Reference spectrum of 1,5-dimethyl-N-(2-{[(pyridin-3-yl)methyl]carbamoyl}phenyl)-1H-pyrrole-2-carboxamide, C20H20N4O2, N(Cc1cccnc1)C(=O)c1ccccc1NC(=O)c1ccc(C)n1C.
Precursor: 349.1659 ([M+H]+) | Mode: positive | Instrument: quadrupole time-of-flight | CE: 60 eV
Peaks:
(67.0546,0.066), (77.0388,0.044), (90.0344,0.050),
(92.0499,0.072), (93.0575,0.033), (94.0655,0.199),
(122.0605,1.000), (146.0239,0.085)
Ion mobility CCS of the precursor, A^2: 175.5
